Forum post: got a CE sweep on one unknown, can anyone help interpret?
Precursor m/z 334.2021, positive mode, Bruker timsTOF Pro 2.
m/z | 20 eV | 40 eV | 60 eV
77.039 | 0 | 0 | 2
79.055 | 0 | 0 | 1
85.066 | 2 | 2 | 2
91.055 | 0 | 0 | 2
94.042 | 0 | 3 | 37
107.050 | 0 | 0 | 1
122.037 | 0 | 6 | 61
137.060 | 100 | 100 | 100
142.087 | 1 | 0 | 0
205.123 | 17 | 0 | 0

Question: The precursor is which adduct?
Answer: [M+H]+
Question: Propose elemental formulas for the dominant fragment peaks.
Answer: 205.123 C13H17O2+; 137.060 C8H9O2+; 122.037 C7H6O2+; 94.042 C6H6O+
Question: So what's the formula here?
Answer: C19H27NO4
Question: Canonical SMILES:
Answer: COc1cc(CNC(=O)C2CCCCO2)ccc1OC1CCCC1
